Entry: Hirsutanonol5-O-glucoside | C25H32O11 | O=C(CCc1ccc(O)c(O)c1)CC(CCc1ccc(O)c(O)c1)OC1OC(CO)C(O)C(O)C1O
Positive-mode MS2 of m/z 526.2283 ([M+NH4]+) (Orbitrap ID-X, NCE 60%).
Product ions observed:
[85.028, 0.02] (C4H5O2+); [103.054, 0.09] (C8H7+); [121.065, 0.04] (C8H9O+); [123.044, 1.00] (C7H7O2+); [131.049, 0.34] (C9H7O+); [137.060, 0.03] (C8H9O2+); [145.065, 0.08] (C10H9O+); [149.060, 0.36] (C9H9O2+); [151.076, 0.03] (C9H11O2+); [163.076, 0.14] (C10H11O2+); [165.055, 0.12] (C9H9O3+)
